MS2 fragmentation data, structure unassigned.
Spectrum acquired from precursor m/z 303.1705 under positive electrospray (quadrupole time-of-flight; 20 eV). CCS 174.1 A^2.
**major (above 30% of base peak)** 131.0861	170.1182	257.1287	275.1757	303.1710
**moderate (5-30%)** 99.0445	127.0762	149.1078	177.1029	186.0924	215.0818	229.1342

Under [M+H]+, neutral M equals 303.1705 - 1.0073 = 302.1632 Da.
Even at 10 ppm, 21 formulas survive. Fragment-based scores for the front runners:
C17H22N2O3 +0.6 ppm, 100%
C11H23N6O2P +4.0 ppm, 100%
C10H19FN8O2 +5.7 ppm, 100%
Result: C17H22N2O3 (+0.6 ppm, RDBE 8). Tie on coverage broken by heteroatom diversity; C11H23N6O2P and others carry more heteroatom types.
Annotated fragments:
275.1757 C16H23N2O2+, loss of carbon monoxide (CO)
257.1287 C15H17N2O2+, loss of ethanol (C2H6O)
229.1342 C14H17N2O+, loss of C3H6O2
215.0818 C12H11N2O2+, loss of C5H12O
177.1029 C10H13N2O+, loss of C7H10O2
170.1182 C9H16NO2+, loss of C8H7NO
149.1078 C9H13N2+, loss of C8H10O3
127.0762 C7H11O2+, loss of C10H12N2O
99.0445 C5H7O2+, loss of C12H16N2O
Observed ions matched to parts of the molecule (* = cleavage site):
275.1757 *NCCN(C(=O)C1CC(OCC)C1)C(*)c1ccccc1
257.1287 *C1CC(C(=O)N2CCNC(=O)C2c2ccccc2)C1
215.0818 *C(*)C(=O)N1CCNC(=O)C1c1ccccc1
177.1029 *N1CCNC(=O)C1c1ccccc1
Output: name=4-(3-ethoxycyclobutanecarbonyl)-3-phenylpiperazin-2-one; formula=C17H22N2O3; smiles=CCOC1CC(C(=O)N2CCNC(=O)C2c2ccccc2)C1
